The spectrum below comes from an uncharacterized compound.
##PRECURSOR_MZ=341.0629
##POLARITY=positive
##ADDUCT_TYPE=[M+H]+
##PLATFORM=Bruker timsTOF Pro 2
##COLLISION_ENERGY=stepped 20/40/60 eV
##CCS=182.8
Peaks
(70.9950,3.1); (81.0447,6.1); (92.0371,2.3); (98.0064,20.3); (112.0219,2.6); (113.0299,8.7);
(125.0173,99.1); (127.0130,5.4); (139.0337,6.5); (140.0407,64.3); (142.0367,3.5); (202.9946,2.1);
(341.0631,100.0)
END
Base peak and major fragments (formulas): 140.0407 C6H8N2S+, 139.0337 C6H7N2S+, 125.0173 C5H5N2S+. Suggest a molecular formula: C14H16N2O4S2. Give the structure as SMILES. COc1ccc(S(=O)(=O)Nc2ccc(SC)nc2)cc1OC. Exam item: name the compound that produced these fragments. 3,4-dimethoxy-N-[6-(methylsulfanyl)pyridin-3-yl]benzene-1-sulfonamide.
